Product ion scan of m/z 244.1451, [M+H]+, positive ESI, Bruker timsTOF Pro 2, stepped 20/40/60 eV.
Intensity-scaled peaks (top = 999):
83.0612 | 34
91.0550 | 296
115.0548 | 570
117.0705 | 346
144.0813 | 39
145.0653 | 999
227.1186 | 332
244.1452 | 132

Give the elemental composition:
C14H17N3O
Functional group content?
primary amine, benzene ring
Enter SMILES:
NCCCc1noc(-c2ccc3c(c2)CCC3)n1
